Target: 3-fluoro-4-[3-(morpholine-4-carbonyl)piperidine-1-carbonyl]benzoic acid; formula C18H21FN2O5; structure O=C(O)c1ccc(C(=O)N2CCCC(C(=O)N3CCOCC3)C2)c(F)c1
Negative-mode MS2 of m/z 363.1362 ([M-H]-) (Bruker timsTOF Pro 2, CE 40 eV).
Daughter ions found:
{75.024, 21} (C6H3-);
{95.030, 100} (C6H4F-);
{99.045, 74} (C5H7O2-);
{118.029, 14} (C7H4NO-);
{168.103, 92} (C9H14NO2-);
{186.093, 25} (C12H12NO-);
{197.049, 4} (C9H8FNO3-);
{206.099, 81} (C12H13FNO-);
{212.072, 13} (C13H10NO2-);
{230.082, 33} (C13H12NO3-);
{250.089, 68} (C13H13FNO3-);
{299.141, 60} (C17H19N2O3-)
Ion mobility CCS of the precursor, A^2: 184.6
